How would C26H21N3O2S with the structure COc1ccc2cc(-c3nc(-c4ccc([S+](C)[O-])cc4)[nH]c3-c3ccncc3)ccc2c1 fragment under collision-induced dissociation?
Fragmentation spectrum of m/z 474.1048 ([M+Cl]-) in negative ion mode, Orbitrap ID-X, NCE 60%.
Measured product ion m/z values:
Major:
408.079
Moderate:
376.107 423.103 [C25H17N3O2S-]
Minor:
391.131 380.086 [C23H14N3OS-]
